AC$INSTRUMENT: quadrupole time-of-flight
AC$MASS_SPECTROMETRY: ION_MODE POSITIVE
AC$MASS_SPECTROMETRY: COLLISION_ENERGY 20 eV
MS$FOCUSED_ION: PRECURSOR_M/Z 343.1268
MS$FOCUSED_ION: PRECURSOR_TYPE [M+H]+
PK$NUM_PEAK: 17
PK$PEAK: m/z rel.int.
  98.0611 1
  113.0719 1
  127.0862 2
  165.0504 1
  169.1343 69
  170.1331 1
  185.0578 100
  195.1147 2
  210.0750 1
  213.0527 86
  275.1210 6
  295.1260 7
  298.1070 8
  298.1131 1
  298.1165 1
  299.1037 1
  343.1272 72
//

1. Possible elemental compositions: C16H17F3N2O3 (+1.2 ppm), C21H20ClFO (+2.5 ppm), C19H16F2N2O2 (+4.5 ppm), C12H13F3N8O (+9.0 ppm); 77 CHNOPSFCl formulas within 10 ppm
2. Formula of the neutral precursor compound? C16H17F3N2O3
3. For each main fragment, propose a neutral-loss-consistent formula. 298.1070 C15H15F3NO2+, 213.0527 C11H8F3O+, 185.0578 C10H8F3+
4. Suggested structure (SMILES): NC(=O)C1CN(C(=O)C2(c3cccc(C(F)(F)F)c3)CC2)CCO1
